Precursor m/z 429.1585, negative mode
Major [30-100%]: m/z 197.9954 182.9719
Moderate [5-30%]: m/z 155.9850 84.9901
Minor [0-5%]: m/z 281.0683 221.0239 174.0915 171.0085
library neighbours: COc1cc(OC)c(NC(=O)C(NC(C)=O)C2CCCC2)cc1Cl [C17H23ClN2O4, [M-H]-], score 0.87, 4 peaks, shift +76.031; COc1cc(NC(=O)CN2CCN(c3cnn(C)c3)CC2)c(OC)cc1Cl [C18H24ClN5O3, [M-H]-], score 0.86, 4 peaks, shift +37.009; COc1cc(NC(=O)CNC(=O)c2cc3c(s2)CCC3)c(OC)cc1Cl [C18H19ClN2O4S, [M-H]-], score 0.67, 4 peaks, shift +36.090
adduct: [M-H]-
formula: C23H27ClN2O4
groups: amide, methoxy, benzene ring, piperidine, aryl chloride
smiles: COc1cc(OC)c(NC(=O)C2CCCN(C(=O)c3cc(C)cc(C)c3)C2)cc1Cl
instrument: Orbitrap ID-X
collision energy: NCE 60%
